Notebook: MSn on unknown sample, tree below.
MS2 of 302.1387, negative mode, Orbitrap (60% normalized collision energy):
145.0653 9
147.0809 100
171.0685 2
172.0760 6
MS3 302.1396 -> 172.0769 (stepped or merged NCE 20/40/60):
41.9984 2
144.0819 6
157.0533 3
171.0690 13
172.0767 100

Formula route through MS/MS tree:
C17H20NO4- -(C6H10O3)-> C11H10NO-
ADDUCT: [M-H]-
FORMULA: C17H21NO4
SMILES: Cc1cc2c(cc1C)OC(C(=O)N1CCCC(C(=O)O)C1)C2
